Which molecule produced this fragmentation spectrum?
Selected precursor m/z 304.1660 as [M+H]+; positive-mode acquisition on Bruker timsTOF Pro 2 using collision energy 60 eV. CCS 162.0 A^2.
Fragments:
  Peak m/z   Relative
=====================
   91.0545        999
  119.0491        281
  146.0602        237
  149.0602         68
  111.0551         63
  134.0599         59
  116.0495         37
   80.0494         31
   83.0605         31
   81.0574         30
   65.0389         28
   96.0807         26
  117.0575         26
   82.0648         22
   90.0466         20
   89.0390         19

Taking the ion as [M+H]+, the neutral mass is 304.1660 - 1.0073 = 303.1587 Da.
Q: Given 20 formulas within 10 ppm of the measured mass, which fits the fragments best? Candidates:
C9H21N9OS -0.8 ppm, 86%
C16H21N3O3 +1.4 ppm, 100%
C14H18FN7 -6.8 ppm, 97%
Result: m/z 149.0602 explained (C9H9O2+, C16H21N3O3); not explained (C14H18FN7).
Formula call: C16H21N3O3 | +1.4 ppm | RDBE 8
Here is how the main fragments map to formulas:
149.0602 C9H9O2+, loss of C7H13N3O
146.0602 C9H8NO+, loss of C7H14N2O2
119.0491 C8H7O+, loss of C8H15N3O2
111.0551 C5H7N2O+, loss of C11H15NO2
91.0545 C7H7+, loss of C9H15N3O3; benzyl/tropylium
Portions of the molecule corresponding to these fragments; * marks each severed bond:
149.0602 *C(=O)c1ccccc1COC
119.0491 *c1ccccc1COC
91.0545 *Cc1ccccc1*
Candidate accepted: COCc1ccccc1C(=O)N1CCC2C(C1)NC(=O)N2C, C16H21N3O3.
